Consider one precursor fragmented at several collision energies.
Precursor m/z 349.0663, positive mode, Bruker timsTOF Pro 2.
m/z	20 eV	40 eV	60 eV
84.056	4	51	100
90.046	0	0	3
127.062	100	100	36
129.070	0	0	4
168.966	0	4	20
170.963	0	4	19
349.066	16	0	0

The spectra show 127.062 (C4H7N4O+) as the strongest signal at low energy, with 84.056 (C3H6N3+) taking its place at high energy.
Which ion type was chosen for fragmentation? [M+H]+. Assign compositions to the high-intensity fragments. 168.966 C7H6Br+, 127.062 C4H7N4O+, 84.056 C3H6N3+. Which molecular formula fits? C15H17BrN4O. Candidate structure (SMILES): Cn1nncc1C(=O)NC1(c2ccc(Br)cc2)CCCC1.
